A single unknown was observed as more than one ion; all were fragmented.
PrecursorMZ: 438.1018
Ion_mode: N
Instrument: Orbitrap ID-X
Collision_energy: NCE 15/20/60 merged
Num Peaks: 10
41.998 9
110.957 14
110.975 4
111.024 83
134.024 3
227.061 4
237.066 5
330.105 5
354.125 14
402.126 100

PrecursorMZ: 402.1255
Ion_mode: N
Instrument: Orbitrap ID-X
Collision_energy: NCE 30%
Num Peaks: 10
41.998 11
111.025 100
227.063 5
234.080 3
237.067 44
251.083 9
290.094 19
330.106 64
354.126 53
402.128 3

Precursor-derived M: 403.1324 from 438.1018 as [M+Cl]-, 403.1328 from 402.1255 as [M-H]-.
formula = C23H18FN3O3
fragments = from the [M-H]- precursor, 111.025 C6H4FO-, 41.998 CNO-
smiles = CC(Oc1ccccc1F)C(=O)Nc1ccc(-c2nc(-c3ccccc3)no2)cc1
